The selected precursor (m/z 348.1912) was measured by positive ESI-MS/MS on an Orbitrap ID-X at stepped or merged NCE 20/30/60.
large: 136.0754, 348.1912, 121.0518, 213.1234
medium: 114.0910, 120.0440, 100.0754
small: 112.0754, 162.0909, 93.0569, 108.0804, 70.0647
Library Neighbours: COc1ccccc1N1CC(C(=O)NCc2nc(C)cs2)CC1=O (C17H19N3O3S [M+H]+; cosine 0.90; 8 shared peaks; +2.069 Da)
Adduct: [M+H]+
Candidate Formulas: C18H25N3O4 (-1.7 ppm), C9H27FN7O4P (-2.0 ppm), C13H25F4N3O3 (+2.1 ppm), C10H27ClFN7O3 (-2.5 ppm), C15H26FN3O5 (-5.0 ppm); 18 CHNOPSFCl formulas within 5 ppm
Formula: C18H25N3O4
Precursor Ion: C18H26N3O4+
Smiles: C(=O)(NCC1CN(C)CCO1)C1CC(=O)N(c2ccccc2OC)C1
